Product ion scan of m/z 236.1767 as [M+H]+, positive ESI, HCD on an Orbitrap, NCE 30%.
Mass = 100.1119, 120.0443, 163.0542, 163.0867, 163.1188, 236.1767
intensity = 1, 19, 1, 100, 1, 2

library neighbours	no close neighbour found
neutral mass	235.1685
candidate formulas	C10H22FN3O2 (-0.8 ppm), C11H26NO2P (-2.9 ppm), C12H26ClNO (-3.7 ppm), C13H21N3O (+4.1 ppm)
formula	C13H21N3O
neutral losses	C4H11N (diethylamine) to 163.0867
class	Benzene and substituted derivatives / Benzoic acids and derivatives
name	Procainamide
smiles	CCN(CC)CCNC(=O)c1ccc(N)cc1
